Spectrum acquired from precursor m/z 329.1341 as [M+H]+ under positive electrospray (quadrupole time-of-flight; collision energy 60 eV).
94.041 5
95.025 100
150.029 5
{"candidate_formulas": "C13H15F3N6O (+2.7 ppm), C12H20ClF3N4O (-2.9 ppm), C13H18F2N6S (-4.1 ppm), C7H17F5N6O3 (-4.3 ppm), C12H23ClF2N4S (-9.7 ppm); 60 CHNOPSFCl formulas within 10 ppm", "formula": "C13H15F3N6O", "name": "1-cyclopentyl-N-{[3-(trifluoromethyl)-1H-1,2,4-triazol-5-yl]methyl}-1H-pyrazole-5-carboxamide", "smiles": "O=C(NCc1nc(C(F)(F)F)n[nH]1)c1ccnn1C1CCCC1"}
